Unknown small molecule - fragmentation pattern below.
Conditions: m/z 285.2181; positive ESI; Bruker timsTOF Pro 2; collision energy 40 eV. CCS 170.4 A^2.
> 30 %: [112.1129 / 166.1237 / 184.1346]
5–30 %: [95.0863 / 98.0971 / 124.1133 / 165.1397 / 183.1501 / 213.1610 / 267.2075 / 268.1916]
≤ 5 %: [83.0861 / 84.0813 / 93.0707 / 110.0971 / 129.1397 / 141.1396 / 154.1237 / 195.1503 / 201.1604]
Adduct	[M+H]+
Formula	C15H28N2O3
Smiles	C(COC1CCOCC1)C(=O)N1CCCC(C)C1CN
